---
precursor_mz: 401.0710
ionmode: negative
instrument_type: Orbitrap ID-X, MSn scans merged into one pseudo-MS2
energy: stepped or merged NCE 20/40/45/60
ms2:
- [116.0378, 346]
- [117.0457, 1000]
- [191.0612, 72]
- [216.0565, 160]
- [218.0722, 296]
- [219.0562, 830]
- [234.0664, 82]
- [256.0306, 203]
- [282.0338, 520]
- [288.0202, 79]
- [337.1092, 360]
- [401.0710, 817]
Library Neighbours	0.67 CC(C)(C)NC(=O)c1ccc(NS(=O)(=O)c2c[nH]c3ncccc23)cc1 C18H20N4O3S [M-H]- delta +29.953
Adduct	[M-H]-
Formula	C21H14N4O3S
Smiles	N#Cc1ccc(NS(=O)(=O)c2cccc(-c3nc(-c4ccccc4)no3)c2)cc1
Name	N-(4-CYANOPHENYL)-3-(3-PHENYL-1,2,4-OXADIAZOL-5-YL)BENZENE-1-SULFONAMIDE
